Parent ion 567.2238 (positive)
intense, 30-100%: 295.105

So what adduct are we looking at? [2M+Na]+. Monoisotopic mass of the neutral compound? 272.1161. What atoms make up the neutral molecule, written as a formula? C15H16N2O3. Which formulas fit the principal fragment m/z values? 295.105 C15H16N2NaO3+. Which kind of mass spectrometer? Bruker timsTOF Pro 2. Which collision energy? 40 eV. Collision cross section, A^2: 219.8.
